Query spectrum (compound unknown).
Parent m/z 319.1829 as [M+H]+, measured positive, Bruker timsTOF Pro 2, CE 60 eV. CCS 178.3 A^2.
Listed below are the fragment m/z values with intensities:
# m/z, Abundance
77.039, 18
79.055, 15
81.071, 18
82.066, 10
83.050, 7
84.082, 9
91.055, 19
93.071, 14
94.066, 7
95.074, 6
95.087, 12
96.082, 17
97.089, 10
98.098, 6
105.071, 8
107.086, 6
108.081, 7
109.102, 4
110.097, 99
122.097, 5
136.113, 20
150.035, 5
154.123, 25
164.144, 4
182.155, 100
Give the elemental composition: C18H23FN2O2. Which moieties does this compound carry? tertiary amine, benzene ring, piperidine, aryl fluoride. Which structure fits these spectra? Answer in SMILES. Fc1ccc2nc(CN3CCCC(CC4CCOC4)C3)oc2c1.
